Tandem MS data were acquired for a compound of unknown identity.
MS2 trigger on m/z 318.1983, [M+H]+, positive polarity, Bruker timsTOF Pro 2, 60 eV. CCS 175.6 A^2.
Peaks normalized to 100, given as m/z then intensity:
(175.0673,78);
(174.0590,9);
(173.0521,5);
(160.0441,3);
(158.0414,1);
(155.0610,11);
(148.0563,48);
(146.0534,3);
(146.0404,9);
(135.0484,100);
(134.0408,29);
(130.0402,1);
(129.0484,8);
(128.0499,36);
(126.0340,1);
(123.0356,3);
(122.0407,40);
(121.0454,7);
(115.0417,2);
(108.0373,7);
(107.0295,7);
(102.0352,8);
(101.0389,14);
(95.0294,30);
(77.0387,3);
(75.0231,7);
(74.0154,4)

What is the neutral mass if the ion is [M+H]+? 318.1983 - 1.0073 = 317.1910 Da.
At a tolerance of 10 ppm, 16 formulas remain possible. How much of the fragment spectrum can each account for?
C18H24FN3O +2.2 ppm, 98%
C8H22F3N9O +3.4 ppm, 20%
C11H21F2N9 +7.0 ppm, 47%
C13H27N5O2S +7.8 ppm, 71%
Peak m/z 95.0294 is consistent with C6H4F+, a subformula of C18H24FN3O but not of C13H27N5O2S.
Most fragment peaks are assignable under C18H24FN3O, so it is kept (+2.2 ppm, RDBE 8).
Given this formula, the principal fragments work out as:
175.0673 C10H8FN2+, loss of C8H17NO
174.0590 C10H7FN2+, loss of C8H18NO
173.0521 C10H6FN2+, loss of C8H19NO
146.0404 C9H5FN+, loss of C9H20N2O
128.0499 C9H6N+, loss of C9H19FN2O
95.0294 C6H4F+, loss of C12H21N3O
77.0387 C6H5+, loss of C12H20FN3O; phenyl
75.0231 C6H3+, loss of C12H22FN3O
Correct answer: CC(C)N(Cc1ccn(-c2ccccc2F)n1)C1CCOCC1 with formula C18H24FN3O
